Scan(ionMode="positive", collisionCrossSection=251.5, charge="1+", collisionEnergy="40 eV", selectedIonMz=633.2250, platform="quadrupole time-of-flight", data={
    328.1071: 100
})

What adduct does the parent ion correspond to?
[2M+Na]+
Give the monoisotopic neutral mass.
305.1176
Identify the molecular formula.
C15H16FN3O3
Can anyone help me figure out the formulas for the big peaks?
328.1071 C15H16FN3NaO3+
